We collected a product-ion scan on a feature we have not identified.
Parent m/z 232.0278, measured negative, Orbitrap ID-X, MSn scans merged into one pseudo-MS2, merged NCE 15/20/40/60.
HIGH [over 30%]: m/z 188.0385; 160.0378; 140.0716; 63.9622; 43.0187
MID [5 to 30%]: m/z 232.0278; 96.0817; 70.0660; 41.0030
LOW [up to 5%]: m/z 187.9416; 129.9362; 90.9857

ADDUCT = [M-H]-
NEUTRAL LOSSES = CO2 (carbon dioxide) to 188.0385
FORMULA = C8H11NO5S
NAME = Sulbactam
SMILES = C12CC(=O)N1C(C(=O)O)C(C)(C)S2(=O)=O
